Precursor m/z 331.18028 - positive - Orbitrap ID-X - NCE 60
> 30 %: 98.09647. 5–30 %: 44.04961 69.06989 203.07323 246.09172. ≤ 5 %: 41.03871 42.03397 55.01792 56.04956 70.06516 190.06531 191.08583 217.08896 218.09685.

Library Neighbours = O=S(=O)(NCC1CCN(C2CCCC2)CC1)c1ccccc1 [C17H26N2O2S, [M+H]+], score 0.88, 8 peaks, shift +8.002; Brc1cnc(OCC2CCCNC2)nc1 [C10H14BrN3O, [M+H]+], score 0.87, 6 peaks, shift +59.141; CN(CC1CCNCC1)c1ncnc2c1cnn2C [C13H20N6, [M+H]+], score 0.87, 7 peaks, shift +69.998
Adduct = [M+H]+
Neutral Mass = 330.1732
Formula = C22H22N2O
Fragments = 98.09647 C6H12N+; 69.06989 C5H9+; 44.04961 C2H6N+
Groups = tertiary amine, nitrile, benzene ring, pyrrolidine, furan
Smiles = CC1CCCN1CCc1cc2cc(-c3ccc(C#N)cc3)ccc2o1
